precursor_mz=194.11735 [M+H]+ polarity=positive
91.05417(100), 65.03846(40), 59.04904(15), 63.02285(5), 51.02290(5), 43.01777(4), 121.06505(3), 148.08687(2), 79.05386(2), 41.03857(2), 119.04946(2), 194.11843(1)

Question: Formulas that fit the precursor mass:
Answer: C11H15NO2 (-1.1 ppm), C6H16ClN5 (+3.4 ppm)
Question: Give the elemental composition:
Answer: C11H15NO2
Question: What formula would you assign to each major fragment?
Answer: 91.05417 C7H7+, 51.02290 C4H3+
Question: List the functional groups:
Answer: carboxylic acid, primary amine, benzene ring
Question: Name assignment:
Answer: 2-amino-3-methyl-2-phenylbutanoic acid
Question: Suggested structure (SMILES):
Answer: CC(C)C(N)(C(=O)O)c1ccccc1
Question: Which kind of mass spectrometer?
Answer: Orbitrap ID-X, MSn scans merged into one pseudo-MS2
Question: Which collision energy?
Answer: NCE 15/20/40/60 merged
